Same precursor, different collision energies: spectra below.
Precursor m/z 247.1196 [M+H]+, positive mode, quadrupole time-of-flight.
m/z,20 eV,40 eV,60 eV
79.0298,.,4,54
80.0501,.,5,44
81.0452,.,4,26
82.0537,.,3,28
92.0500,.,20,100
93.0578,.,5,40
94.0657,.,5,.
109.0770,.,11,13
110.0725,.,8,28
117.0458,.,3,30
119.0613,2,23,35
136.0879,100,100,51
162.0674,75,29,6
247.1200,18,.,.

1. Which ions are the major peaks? 162.0674 C8H8N3O+; 136.0879 C7H10N3+; 119.0613 C7H7N2+; 117.0458 C7H5N2+; 82.0537 C4H6N2+; 81.0452 C4H5N2+; 80.0501 C5H6N+; 79.0298 C4H3N2+
2. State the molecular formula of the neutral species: C12H14N4O2
3. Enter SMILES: C#CC(CO)NC(=O)Nc1ccc(C2CC2)nn1
4. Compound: 1-(6-cyclopropylpyridazin-3-yl)-3-(1-hydroxybut-3-yn-2-yl)urea
